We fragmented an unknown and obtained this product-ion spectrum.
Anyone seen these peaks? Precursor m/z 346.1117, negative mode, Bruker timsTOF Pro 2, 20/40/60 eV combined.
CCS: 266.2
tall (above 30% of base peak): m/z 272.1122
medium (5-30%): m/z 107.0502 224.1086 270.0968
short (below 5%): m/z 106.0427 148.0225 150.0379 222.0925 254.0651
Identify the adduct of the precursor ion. [M-H]-
What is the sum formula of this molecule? C18H21NO4S
Suggested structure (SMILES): COc1cccc(C(C(=O)O)N2CC(CO)C(c3ccsc3)C2)c1
